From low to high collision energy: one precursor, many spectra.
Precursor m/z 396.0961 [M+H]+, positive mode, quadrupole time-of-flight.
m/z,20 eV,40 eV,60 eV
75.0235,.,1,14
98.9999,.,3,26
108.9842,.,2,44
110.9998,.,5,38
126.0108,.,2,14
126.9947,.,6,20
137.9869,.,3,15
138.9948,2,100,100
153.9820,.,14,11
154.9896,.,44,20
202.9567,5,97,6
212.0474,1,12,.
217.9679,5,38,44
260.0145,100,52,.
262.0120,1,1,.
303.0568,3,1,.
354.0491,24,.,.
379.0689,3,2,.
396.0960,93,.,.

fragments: 354.0491 C12H15ClF2N3O3S+; 260.0145 C10H11ClNO3S+; 217.9679 C7H5ClNO3S+; 202.9567 C7H4ClO3S+; 108.9842 C6H2Cl+; 75.0235 C6H3+
formula: C15H20ClF2N3O3S
smiles: c1cc(Cl)c(C(=O)N2CCNCC2C(F)F)cc1S(=O)(=O)NC(C)C
name: 4-chloro-3-[2-(difluoromethyl)piperazine-1-carbonyl]-N-(propan-2-yl)benzene-1-sulfonamide
